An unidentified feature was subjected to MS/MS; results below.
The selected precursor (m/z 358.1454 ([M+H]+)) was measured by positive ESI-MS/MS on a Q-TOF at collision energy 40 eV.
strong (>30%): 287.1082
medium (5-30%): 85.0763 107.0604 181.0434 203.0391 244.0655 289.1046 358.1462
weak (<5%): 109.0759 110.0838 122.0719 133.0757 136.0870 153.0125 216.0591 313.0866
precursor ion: C16H20N7OS+
fragments: 287.1082 C13H15N6S+, 244.0655 C11H10N5S+, 203.0391 C9H7N4S+, 107.0604 C6H7N2+, 85.0763 C4H9N2+
formula: C16H19N7OS
smiles: CCNC(=O)N1CCN(c2ccc3nnc(-c4ccsc4)n3n2)CC1
name: N-ethyl-4-[3-(thiophen-3-yl)-[1,2,4]triazolo[4,3-b]pyridazin-6-yl]piperazine-1-carboxamide
